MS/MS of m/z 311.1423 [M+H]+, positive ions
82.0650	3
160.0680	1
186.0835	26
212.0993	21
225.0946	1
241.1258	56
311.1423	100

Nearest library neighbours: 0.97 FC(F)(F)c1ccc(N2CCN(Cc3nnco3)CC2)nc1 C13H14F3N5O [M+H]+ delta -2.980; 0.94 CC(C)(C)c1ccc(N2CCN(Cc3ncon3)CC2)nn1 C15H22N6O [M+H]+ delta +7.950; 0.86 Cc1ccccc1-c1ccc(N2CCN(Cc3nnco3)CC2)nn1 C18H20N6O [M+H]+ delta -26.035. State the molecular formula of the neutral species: C13H16F2N6O. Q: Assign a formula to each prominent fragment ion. 241.1258 C11H15F2N4+; 212.0993 C10H12F2N3+; 186.0835 C8H10F2N3+; 82.0650 C5H8N+. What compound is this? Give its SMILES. Cc1nc(C(F)F)cc(N2CCN(Cc3ncon3)CC2)n1. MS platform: Orbitrap ID-X. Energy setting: NCE 20.
